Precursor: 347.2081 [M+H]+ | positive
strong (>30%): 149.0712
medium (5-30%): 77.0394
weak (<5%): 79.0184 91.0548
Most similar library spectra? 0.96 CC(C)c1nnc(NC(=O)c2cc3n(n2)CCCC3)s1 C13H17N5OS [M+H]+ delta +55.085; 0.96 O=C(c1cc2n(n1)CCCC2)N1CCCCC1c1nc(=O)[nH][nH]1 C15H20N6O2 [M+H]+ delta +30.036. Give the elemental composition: C18H26N4O3. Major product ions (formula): 149.0712 C8H9N2O+; 91.0548 C7H7+; 79.0184 C5H3O+; 77.0394 C6H5+. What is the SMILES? C1CC(C(N)=O)OC1C1CCN(C(=O)c2cc3n(n2)CCCC3)CC1. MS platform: Bruker timsTOF Pro 2. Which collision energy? 60 eV. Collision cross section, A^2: 183.1.
